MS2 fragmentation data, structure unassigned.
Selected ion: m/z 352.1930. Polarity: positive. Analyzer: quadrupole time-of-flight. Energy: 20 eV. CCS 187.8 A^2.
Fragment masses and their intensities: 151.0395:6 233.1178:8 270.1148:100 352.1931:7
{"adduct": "[M+H]+", "neutral_mass": "351.1846", "precursor_ion": "C19H27FNO4+", "fragments": "270.1148 C13H17FNO4+, 233.1178 C14H17O3+, 151.0395 C8H7O3+", "formula": "C19H26FNO4", "rdbe": "7", "groups": "amide, alcohol, methoxy, benzene ring, pyrrolidine", "smiles": "COc1ccc(C(=O)N2CCC(F)(CO)C2)c(OC2CCCCC2)c1"}
